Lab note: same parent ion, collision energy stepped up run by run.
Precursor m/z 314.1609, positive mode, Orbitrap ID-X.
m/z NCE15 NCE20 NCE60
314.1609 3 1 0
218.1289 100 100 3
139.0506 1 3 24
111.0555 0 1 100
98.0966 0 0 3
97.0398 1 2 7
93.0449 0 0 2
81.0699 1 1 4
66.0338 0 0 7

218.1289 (C12H16N3O+) dominates at low energy and 111.0555 (C5H7N2O+) at high energy.
1. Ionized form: [M+H]+
2. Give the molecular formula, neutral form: C16H19N5O2
3. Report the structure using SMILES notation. Cc1cnc(C(=O)N2CCC(COc3ncccn3)CC2)cn1
